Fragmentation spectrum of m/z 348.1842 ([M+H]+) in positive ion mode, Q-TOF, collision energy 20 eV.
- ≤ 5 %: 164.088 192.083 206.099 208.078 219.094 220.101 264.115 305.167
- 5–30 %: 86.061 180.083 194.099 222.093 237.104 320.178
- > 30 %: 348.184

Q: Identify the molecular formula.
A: C17H22FN5O2
Q: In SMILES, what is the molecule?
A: CC(C)(C)c1nnnn1CC(=O)N1CCOC(c2ccc(F)cc2)C1
